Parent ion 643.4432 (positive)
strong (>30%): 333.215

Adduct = [2M+Na]+
Formula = C17H30N2O3
Precursor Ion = C34H60N4NaO6+
Fragments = 333.215 C17H30N2NaO3+
Instrument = Bruker timsTOF Pro 2
Collision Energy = 60 eV
Ccs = 273.5
